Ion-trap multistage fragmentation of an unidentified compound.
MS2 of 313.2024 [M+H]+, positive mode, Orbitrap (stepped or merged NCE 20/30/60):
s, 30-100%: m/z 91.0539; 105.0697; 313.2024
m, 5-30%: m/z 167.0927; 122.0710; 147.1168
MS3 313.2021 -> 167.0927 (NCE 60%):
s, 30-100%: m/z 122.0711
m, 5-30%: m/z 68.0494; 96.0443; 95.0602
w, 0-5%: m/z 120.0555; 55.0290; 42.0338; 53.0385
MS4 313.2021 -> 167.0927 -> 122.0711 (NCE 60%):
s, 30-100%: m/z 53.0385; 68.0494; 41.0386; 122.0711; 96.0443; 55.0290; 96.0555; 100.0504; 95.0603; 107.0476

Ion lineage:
C18H25N4O+ -(C11H14)-> C7H11N4O+ -(CH3NO)-> C6H8N3+
Suggest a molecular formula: C18H24N4O. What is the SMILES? CC(C)CC(NC(=O)C1CCn2ncnc2C1)c1ccccc1.
